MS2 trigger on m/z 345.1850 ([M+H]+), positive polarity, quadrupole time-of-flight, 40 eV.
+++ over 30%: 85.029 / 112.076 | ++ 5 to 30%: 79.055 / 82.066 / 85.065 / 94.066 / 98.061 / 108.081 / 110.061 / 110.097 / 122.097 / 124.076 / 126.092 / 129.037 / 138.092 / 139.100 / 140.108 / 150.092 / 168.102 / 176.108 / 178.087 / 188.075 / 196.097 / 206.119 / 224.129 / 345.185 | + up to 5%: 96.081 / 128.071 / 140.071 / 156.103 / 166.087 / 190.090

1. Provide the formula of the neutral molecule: C16H28N2O4S
2. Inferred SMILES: CCN=S1(=O)CCC2(CC1)CN(C(=O)C1CC1OCC)CCO2
